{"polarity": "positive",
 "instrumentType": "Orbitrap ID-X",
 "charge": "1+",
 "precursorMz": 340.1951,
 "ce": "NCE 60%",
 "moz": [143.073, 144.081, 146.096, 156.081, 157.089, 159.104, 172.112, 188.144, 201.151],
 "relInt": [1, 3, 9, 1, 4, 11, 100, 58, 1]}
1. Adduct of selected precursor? [M]+
2. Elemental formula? C21H25FN2O
3. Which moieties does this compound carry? amide; aniline nitrogen; benzene ring; aryl fluoride
4. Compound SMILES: CCCN1CCCc2cc(CCNC(=O)c3ccccc3F)ccc21
